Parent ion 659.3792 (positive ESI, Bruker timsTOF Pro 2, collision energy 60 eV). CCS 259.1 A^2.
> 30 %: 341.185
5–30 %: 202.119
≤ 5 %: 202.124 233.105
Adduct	[2M+Na]+
Neutral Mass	318.1943
Formula	C18H26N2O3
Fragments	341.185 C18H26N2NaO3+, 202.124 C13H16NO+, 202.119 C11H17NNaO+
Smiles	C1CCCCC1N(Cc1ccoc1)C(=O)NC1CC2CCC1O2
